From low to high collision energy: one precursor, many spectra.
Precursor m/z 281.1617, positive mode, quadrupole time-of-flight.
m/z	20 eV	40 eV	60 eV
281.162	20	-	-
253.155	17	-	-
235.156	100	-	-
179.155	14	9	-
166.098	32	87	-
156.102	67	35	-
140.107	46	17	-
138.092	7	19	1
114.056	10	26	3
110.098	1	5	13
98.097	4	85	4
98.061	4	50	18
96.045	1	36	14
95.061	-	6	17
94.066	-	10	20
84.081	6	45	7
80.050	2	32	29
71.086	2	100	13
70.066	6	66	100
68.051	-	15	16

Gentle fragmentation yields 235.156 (C12H19N4O+) as the main ion, while stronger fragmentation makes 70.066 (C4H8N+) the main ion.
- How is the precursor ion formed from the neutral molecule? [M+H]+
- Which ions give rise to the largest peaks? 235.156 C12H19N4O+, 166.098 C8H12N3O+, 114.056 C5H8NO2+, 98.061 C5H8NO+, 96.045 C5H6NO+, 84.081 C5H10N+, 80.050 C5H6N+, 71.086 C5H11+
- Which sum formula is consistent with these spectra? C13H20N4O3
- Which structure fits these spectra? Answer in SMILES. CC(C)CCn1cc(C(=O)N2CCCC2C(=O)O)nn1
